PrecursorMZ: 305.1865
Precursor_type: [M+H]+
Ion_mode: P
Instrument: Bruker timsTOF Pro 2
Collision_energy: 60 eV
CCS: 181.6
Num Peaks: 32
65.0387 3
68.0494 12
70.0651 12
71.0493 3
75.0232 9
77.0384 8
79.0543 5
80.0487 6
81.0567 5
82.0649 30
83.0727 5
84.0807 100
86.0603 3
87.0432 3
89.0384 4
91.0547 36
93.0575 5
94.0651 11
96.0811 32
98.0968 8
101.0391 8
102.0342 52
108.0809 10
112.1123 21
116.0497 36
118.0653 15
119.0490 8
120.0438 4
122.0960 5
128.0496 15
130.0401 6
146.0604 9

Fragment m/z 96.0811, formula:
C6H10N+
Molecular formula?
C17H24N2O3
Number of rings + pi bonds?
7
Annotation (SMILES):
COCC1CN(CCOc2ccc(C#N)cc2)CC(C)(C)O1
